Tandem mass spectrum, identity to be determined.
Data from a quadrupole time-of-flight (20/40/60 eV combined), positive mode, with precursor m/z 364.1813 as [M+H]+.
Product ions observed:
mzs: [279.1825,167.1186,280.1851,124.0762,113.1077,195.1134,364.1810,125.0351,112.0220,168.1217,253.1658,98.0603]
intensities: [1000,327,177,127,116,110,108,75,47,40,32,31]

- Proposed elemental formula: C17H25N5O2S
- Structural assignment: CC(C)c1noc(CCC(=O)N2CCN(C(C)c3nccs3)CC2)n1
